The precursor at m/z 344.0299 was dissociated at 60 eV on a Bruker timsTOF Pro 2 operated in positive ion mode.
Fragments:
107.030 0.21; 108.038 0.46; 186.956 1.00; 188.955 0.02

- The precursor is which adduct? [M+H]+
- Formula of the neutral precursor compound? C14H15BrFNO3
- Any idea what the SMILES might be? CC(C(=O)O)C(=O)N(Cc1cc(Br)ccc1F)C1CC1
